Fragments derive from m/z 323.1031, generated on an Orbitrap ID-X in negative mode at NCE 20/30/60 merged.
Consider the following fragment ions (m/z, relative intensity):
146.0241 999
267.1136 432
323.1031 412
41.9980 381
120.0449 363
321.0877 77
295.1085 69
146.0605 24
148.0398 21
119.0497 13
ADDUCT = [M-H]-
FORMULA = C18H16N2O4
SMILES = O=C1c2ccccc2C(O)N1CCN1C(=O)c2ccccc2C1O
NAME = 2,2'-ethane-1,2-diylbis(3-hydroxy-2,3-dihydro-1H-isoindol-1-one)
